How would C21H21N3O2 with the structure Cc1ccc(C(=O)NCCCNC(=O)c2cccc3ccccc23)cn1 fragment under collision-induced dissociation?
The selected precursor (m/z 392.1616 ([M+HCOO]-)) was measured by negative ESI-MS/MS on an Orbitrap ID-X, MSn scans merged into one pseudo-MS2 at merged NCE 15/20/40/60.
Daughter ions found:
mz,intensity,formula
41.9980,24,CNO-
44.9977,20,
92.0500,5,C6H6N-
135.0558,2,C7H7N2O-
346.1561,100,C21H20N3O2-
